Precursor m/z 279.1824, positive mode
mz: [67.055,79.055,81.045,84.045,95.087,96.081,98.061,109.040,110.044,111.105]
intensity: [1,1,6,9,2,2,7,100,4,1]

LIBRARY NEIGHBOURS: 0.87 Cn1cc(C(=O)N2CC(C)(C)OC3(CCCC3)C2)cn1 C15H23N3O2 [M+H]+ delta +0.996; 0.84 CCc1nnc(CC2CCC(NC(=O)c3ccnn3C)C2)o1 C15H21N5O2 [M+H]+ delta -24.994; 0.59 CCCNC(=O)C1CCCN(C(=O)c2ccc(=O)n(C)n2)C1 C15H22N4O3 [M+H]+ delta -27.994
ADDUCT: [M+H]+
NEUTRAL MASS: 278.1743
FORMULA: C14H22N4O2
FRAGMENTS: 109.040 C5H5N2O+; 98.061 C5H8NO+; 84.045 C4H6NO+; 81.045 C4H5N2+
SMILES: Cc1c[nH]nc1C(=O)NC1CCC(=O)NC1C(C)(C)C
INSTRUMENT: Bruker timsTOF Pro 2
COLLISION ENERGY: 60 eV
CCS: 170.6
